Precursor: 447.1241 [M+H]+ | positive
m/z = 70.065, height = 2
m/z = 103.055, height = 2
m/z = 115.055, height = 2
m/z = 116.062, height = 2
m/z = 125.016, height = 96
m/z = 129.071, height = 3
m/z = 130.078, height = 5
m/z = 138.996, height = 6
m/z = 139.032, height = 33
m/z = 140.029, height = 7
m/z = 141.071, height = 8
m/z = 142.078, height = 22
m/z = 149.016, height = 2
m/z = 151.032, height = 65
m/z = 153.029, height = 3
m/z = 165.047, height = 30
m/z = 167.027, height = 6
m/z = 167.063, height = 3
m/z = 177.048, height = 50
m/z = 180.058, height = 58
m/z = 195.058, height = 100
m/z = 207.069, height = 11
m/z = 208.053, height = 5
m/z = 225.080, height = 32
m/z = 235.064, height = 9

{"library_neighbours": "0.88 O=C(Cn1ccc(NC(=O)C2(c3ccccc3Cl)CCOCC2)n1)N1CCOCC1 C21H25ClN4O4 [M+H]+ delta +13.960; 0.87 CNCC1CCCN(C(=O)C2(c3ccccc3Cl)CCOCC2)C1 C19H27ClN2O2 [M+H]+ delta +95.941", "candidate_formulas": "C23H24Cl2N2O3 (+1.0 ppm), C16H18ClF3N8O2 (-5.6 ppm), C19H19ClF4N4O2 (+8.0 ppm); 317 CHNOPSFCl formulas within 10 ppm", "formula": "C23H24Cl2N2O3", "fragments": "195.058 C11H12ClO+, 151.032 C9H8Cl+, 125.016 C7H6Cl+", "groups": "amide; lactam; benzene ring; aryl chloride", "smiles": "O=C1C(NC(=O)C2(c3ccccc3Cl)CCOCC2)CCCN1c1ccccc1Cl", "instrument": "Bruker timsTOF Pro 2", "collision_energy": "40 eV", "ccs": "200.2"}
